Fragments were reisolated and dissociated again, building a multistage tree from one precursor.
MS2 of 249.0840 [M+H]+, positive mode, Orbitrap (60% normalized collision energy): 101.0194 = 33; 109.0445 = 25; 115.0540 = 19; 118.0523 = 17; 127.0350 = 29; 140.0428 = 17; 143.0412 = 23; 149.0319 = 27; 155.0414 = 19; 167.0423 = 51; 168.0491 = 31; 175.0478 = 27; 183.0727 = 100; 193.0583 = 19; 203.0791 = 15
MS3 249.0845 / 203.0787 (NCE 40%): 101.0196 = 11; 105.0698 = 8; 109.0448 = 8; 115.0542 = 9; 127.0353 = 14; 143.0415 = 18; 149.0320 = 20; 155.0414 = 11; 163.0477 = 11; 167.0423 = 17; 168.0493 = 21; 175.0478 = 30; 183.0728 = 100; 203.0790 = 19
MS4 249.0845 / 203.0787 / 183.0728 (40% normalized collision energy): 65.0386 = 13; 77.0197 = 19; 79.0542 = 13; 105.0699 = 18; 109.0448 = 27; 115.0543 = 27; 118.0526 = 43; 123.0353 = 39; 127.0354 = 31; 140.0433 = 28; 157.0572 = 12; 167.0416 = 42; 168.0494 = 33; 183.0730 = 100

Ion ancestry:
C10H12F3N2O2+, minus CH2O2 gives C9H10F3N2+, minus FH gives C9H9F2N2+
Formula	C10H11F3N2O2
Smiles	CC(C(=O)O)n1nc(C(F)(F)F)cc1C1CC1
